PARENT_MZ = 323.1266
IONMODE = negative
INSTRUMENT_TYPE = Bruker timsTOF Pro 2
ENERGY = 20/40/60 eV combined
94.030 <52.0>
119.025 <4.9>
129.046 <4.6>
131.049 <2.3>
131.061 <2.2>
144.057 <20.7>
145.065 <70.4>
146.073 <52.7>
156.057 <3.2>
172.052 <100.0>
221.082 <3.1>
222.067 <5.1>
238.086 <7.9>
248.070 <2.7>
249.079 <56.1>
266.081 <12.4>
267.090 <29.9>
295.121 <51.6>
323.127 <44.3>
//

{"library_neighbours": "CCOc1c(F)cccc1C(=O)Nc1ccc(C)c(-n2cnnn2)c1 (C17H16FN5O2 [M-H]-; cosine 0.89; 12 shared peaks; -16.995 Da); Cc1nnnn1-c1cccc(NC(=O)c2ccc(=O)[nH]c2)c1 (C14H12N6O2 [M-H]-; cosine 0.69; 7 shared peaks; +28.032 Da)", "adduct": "[M-H]-", "neutral_mass": "324.1335", "formula": "C16H16N6O2", "smiles": "CCOc1ncccc1C(=O)Nc1cccc(-n2cnnn2)c1C", "name": "2-ethoxy-N-[2-methyl-3-(1H-1,2,3,4-tetrazol-1-yl)phenyl]pyridine-3-carboxamide"}
